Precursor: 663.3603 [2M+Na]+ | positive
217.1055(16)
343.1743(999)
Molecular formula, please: C16H24N4O3
Q: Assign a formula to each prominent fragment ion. 343.1743 C16H24N4NaO3+
What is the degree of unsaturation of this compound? 7
Enter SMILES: O=C(CC1(O)CCCC1)NC1CCCN(c2ncc[nH]c2=O)C1
Which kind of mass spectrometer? Bruker timsTOF Pro 2
Energy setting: 20/40/60 eV combined
Collision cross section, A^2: 253.4
